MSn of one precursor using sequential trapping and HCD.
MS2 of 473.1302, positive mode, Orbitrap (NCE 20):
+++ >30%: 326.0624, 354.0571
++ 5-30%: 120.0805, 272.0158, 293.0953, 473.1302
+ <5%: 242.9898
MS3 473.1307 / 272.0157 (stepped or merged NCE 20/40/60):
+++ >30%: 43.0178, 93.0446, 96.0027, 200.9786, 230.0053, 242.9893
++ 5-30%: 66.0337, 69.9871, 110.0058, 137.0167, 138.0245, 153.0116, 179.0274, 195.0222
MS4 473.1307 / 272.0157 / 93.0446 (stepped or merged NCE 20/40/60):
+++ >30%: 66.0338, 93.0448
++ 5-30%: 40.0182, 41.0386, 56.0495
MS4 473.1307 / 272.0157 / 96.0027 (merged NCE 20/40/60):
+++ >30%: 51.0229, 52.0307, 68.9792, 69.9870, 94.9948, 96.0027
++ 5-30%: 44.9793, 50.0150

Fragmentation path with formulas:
C22H25N4O4S2+, minus C13H15NO gives C9H10N3O3S2+, minus C4H6N3O3S gives C5H4S+
ADDUCT	[M+H]+
FORMULA	C22H24N4O4S2
SMILES	Cc1nc(-c2cc(S(=O)(=O)N3CCC(C(=O)N4CCc5ccccc54)CC3)c(C)s2)no1
